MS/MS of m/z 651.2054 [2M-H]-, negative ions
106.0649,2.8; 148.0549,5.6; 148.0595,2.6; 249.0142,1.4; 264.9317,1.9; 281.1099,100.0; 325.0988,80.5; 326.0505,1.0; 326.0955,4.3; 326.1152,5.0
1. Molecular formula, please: C18H15FN2O3
2. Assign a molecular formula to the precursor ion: C36H29F2N4O6-
3. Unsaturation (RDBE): 12
4. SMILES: O=C(O)Cc1cccc(NC(=O)Cc2c[nH]c3ccc(F)cc23)c1
5. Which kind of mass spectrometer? Bruker timsTOF Pro 2
6. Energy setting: 20/40/60 eV combined
7. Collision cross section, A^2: 284.3
